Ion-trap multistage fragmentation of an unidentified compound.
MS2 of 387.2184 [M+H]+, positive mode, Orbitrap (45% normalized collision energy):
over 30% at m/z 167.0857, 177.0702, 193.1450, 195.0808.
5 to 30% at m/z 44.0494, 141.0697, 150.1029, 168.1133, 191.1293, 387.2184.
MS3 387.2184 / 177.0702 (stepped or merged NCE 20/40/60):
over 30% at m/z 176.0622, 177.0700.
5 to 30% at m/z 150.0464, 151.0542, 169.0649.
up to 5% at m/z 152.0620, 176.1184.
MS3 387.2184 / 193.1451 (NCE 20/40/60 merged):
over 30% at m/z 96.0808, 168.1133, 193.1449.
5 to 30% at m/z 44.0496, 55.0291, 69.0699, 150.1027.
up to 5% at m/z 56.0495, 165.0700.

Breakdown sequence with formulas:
C24H27N4O+, minus C10H18N4O gives C14H9+
C24H27N4O+, minus C14H10O gives C10H17N4+
formula: C24H26N4O
smiles: O=C(C1CC1c1ccc2ccccc2c1)N1CCn2c(nnc2C2CCCC2)C1
